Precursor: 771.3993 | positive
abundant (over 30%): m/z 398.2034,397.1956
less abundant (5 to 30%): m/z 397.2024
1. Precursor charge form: [2M+Na]+
2. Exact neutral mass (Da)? 374.2066
3. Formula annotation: C18H26N6O3
4. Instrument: Bruker timsTOF Pro 2
5. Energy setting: 20 eV
